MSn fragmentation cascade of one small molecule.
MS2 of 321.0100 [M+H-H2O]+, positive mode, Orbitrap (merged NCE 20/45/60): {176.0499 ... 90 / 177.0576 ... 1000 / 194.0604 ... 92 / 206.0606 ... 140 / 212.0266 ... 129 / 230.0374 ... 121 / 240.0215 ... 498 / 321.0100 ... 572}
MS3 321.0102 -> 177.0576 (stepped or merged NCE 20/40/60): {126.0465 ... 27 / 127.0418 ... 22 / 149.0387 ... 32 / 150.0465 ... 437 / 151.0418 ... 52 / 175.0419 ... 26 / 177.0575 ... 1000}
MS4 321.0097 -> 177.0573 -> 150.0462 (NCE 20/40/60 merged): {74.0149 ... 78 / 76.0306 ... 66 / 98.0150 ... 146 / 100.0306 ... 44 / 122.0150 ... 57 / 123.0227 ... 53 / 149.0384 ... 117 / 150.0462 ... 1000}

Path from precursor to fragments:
C14H10ClN2O3S+ -(CH3ClNO3S)-> C13H7N+ -(CHN)-> C12H6+
{"formula": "C14H11ClN2O4S", "class": "Organoheterocyclic compounds > Isoindoles and derivatives > Isoindolines", "smiles": "NS(=O)(=O)c1cc(C2(O)NC(=O)c3ccccc32)ccc1Cl", "name": "chlorthalidone"}
